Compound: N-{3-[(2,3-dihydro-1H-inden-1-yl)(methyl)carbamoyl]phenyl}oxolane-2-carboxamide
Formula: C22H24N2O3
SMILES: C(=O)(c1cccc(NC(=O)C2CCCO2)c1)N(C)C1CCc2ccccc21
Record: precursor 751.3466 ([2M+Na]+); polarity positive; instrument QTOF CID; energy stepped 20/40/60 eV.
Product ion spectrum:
117.071 <25>[C9H9+] 151.088 <68>[C8H11N2O+] 218.083 <22> 249.124 <197> 387.169 <999>[C22H24N2NaO3+]
